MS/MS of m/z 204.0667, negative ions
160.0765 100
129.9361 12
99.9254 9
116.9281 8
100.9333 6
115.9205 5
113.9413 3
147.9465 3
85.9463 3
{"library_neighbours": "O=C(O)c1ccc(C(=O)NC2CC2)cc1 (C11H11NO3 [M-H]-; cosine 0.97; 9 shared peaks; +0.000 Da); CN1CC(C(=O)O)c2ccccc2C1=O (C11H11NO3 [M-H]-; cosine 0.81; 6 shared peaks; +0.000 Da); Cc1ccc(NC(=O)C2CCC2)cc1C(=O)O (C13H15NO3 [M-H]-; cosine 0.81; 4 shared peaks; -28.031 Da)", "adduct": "[M-H]-", "candidate_formulas": "C11H11NO3 (+0.4 ppm), C9H13F2NS (+1.5 ppm), C6H12ClN5O (+4.6 ppm)", "formula": "C11H11NO3", "neutral_losses": "CO2 (carbon dioxide) to 160.0765", "smiles": "O=C(O)c1cccc(C(=O)NC2CC2)c1", "instrument": "Orbitrap ID-X", "collision_energy": "30% (normalized)"}
